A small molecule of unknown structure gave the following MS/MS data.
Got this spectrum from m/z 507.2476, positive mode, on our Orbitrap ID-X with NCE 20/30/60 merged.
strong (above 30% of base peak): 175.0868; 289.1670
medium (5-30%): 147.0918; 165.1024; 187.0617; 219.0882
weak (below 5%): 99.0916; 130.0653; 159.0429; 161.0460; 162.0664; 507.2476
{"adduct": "[M+H]+", "formula": "C25H30N8O4", "name": "Roblitinib", "smiles": "C(=O)(Nc1cc(NCCOC)c(C#N)cn1)N1CCCc2cc(CN3CCN(C)CC3=O)c(C=O)nc21"}
